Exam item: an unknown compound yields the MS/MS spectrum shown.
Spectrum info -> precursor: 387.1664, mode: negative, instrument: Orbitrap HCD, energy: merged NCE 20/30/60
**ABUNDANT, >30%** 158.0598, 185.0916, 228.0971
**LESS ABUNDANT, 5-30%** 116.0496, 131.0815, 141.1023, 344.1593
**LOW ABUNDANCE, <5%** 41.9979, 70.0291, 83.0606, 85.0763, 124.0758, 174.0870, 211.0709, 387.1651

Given [M-H]-, one obtains M = 387.1664 + 1.0073 = 388.1737 Da.
Entry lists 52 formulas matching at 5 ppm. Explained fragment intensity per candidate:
C13H25N8O4P +0.1 ppm, 96%
C14H25ClN8O3 -0.4 ppm, 96%
C17H26F2N4O2S -2.0 ppm, 100%
C19H24N4O5 -2.6 ppm, 100%
C18H30FN2O2PS -3.3 ppm, 100%
Fragment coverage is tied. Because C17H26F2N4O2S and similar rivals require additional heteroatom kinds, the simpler C19H24N4O5 is chosen (-2.6 ppm; RDBE 10).
Identify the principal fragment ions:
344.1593 C18H22N3O4-, loss of isocyanic acid (CHNO)
228.0971 C9H14N3O4-, loss of C10H9NO
185.0916 C8H13N2O3-, loss of C11H10N2O2
174.0870 C6H12N3O3-, loss of C13H11NO2
141.1023 C7H13N2O-, loss of C12H10N2O4
131.0815 C5H11N2O2-, loss of C14H12N2O3
116.0496 C8H6N-, loss of C11H17N3O5
Proposed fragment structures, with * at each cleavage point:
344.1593 *NCCCC(NC(=O)CCn1cc(C(C)=O)c2ccccc21)C(=O)O
228.0971 *CCC(=O)NC(CCCNC(N)=O)C(=O)O
185.0916 *CCC(=O)NC(CCCN*)C(=O)O
174.0870 *NC(CCCNC(N)=O)C(=O)O
Q: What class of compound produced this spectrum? Amino acids, peptides, and analogues
So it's CC(=O)c1cn(CCC(=O)NC(CCCNC(N)=O)C(=O)O)c2ccccc12, which fits C19H24N4O5.
